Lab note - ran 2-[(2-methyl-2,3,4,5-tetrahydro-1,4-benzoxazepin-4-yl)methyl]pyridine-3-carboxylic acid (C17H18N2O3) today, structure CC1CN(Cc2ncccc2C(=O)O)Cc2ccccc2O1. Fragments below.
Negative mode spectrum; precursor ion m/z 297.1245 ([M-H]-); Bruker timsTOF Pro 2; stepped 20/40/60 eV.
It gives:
+++ [30-100%] at m/z 92.051 [C6H6N-], 107.050 [C7H7O-], 147.092 [C9H11N2-], 253.135 [C16H17N2O-], 297.125 [C17H17N2O3-].
++ [5-30%] at m/z 106.043 [C7H6O-], 191.083 [C10H11N2O2-].
+ [0-5%] at m/z 119.061 [C7H7N2-], 145.077 [C9H9N2-], 160.076 [C10H10NO-], 196.077 [C13H10NO-].
Collision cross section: 171.1
